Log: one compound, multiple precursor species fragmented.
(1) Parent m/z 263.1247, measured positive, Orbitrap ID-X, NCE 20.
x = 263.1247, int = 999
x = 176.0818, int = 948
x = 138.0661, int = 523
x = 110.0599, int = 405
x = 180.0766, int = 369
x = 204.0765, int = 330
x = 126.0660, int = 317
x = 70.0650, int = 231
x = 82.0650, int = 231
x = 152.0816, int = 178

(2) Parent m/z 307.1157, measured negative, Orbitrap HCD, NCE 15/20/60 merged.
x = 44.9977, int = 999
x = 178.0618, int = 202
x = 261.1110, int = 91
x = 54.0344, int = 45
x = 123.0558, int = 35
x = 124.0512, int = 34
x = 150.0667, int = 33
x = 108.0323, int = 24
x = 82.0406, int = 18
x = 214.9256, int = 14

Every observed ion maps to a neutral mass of 262.1174 from 263.1247 as [M+H]+, 262.1175 from 307.1157 as [M+HCOO]-.
1. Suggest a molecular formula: C11H14N6O2
2. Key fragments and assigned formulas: from the [M+HCOO]- precursor, 261.1110 C11H13N6O2-, 178.0618 C8H8N3O2-, 124.0512 C5H6N3O-, 123.0558 C6H7N2O-, 54.0344 C3H4N-
3. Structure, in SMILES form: COc1ccnc(N2CC(O)(c3cnnn3C)C2)n1
